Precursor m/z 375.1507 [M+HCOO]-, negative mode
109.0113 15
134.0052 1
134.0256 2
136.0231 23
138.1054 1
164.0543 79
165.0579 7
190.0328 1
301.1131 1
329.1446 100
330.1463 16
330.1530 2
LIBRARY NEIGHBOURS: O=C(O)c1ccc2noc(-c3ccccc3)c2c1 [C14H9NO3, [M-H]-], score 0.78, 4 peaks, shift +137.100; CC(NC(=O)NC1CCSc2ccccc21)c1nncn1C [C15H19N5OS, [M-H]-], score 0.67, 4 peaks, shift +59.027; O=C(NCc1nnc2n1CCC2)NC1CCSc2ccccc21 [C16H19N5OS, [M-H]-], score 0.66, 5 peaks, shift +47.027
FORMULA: C17H22N4OS
FRAGMENTS: 329.1446 C17H21N4OS-, 164.0543 C9H10NS-, 136.0231 C7H6NS-, 109.0113 C6H5S-
GROUPS: urea; thioether; benzene ring; pyrazole
SMILES: Cc1[nH]ncc1CCCNC(=O)NC1CCSc2ccccc21
INSTRUMENT: Bruker timsTOF Pro 2
COLLISION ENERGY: stepped 20/40/60 eV
CCS: 189.9
